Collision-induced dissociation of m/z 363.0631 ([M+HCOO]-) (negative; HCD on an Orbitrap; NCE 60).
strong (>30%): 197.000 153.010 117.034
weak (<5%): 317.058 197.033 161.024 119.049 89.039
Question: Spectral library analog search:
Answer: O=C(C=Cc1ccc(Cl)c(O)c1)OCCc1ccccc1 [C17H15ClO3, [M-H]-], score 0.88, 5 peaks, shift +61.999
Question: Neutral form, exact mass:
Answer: 318.0659
Question: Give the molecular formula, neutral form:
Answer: C17H15ClO4
Question: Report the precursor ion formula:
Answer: C18H16ClO6-
Question: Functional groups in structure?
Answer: ester, phenol, benzene ring, aryl chloride
Question: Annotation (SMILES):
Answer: O=C(C=Cc1ccc(Cl)c(O)c1)OCCc1cccc(O)c1
